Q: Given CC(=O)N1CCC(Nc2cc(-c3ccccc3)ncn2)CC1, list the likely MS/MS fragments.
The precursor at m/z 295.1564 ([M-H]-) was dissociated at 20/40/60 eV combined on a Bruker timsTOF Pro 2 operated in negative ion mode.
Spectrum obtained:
143.0619  3 <C9H7N2->
169.0767  9 <C11H9N2->
170.0721  47 <C10H8N3->
196.0879  12 <C12H10N3->
253.1457  100 <C15H17N4->
295.1566  66 <C17H19N4O->
CCS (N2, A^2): 178.4
